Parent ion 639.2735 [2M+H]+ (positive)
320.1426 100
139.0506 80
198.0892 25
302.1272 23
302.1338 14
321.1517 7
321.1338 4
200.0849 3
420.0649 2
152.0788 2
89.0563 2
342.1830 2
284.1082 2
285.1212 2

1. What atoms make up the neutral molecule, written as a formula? C16H18FN3O3
2. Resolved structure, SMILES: c1(F)cccc(C2CC(O)CN2C(=O)c2cc(OC)n(C)n2)c1
3. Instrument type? Bruker timsTOF Pro 2
4. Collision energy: stepped 20/40/60 eV
5. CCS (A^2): 236.5
